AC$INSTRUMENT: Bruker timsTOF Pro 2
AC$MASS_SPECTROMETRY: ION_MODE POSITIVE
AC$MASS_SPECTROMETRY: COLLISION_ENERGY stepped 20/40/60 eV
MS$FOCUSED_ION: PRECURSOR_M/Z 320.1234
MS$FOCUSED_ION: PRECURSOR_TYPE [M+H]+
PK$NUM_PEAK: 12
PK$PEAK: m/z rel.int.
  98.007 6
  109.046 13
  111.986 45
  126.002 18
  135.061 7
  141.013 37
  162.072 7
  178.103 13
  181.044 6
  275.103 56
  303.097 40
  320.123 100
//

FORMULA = C16H18FN3OS
SMILES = CC1CC(c2ccc(F)cc2)CN1C(=O)c1csc(CN)n1
